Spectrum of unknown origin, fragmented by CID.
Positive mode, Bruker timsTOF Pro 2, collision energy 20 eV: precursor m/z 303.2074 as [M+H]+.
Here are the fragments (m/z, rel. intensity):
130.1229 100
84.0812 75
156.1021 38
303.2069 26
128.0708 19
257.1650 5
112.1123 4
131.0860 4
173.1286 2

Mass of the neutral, [M+H]+ basis: 303.2074 - 1.0073 = 302.2001 Da
Tolerance 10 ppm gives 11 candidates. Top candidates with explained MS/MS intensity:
C15H27FN2O3 -1.5 ppm, 96%
C18H26N2O2 +2.3 ppm, 100%
C8H24F2N8O2 +3.6 ppm, 43%
C11H23FN8O +7.4 ppm, 75%
C15H30N2O2S -8.9 ppm, 96%
Most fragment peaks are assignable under C18H26N2O2, so it is kept (+2.3 ppm, RDBE 7).
Interpretation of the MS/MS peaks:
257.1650 C16H21N2O+, loss of ethanol (C2H6O)
156.1021 C8H14NO2+, loss of C10H13N
130.1229 C7H16NO+, loss of C11H11NO
128.0708 C6H10NO2+, loss of C12H17N
84.0812 C5H10N+, loss of C13H17NO2; tetrahydropyridinium (piperidine type)
Bond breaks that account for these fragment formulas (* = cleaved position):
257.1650 *C1CCN(C(=O)NC2CCc3ccccc3C2)CC1
156.1021 *C(=O)N1CCC(OCC)CC1
130.1229 *N1CCC(OCC)CC1
128.0708 *OC1CCN(C(*)=O)CC1
The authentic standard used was 4-ethoxy-N-(1,2,3,4-tetrahydronaphthalen-2-yl)piperidine-1-carboxamide, C18H26N2O2, SMILES CCOC1CCN(C(=O)NC2CCc3ccccc3C2)CC1.
